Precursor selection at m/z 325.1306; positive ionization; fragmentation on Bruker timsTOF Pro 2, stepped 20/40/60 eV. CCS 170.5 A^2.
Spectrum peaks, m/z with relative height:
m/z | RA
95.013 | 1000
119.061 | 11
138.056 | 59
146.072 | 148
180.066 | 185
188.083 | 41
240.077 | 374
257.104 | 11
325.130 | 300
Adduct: [M+H]+
Looking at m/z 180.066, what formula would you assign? C9H10NO3+
The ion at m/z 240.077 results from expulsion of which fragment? C4H7NO
State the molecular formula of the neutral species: C17H16N4O3
Rings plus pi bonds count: 12
Contained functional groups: amide; benzene ring; morpholine; furan
Top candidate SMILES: C1(c2ncnn2-c2ccccc2)COCCN1C(=O)c1ccco1
Name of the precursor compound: 4-(furan-2-carbonyl)-3-(1-phenyl-1H-1,2,4-triazol-5-yl)morpholine
